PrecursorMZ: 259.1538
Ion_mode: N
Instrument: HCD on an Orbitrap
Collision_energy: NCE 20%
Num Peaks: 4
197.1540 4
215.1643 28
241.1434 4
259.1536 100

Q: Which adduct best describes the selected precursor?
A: [M-H]-
Q: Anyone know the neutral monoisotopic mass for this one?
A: 260.1624
Q: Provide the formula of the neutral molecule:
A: C13H24O5
Q: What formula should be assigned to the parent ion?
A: C13H23O5-
Q: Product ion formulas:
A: 241.1434 C13H21O4-, 215.1643 C12H23O3-, 197.1540 C12H21O2-
Q: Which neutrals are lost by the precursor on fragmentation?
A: H2O (water) to 241.1434; CO2 (carbon dioxide) to 215.1643
Q: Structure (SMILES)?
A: CC(O)CCCCCCC(CCC(=O)O)C(=O)O
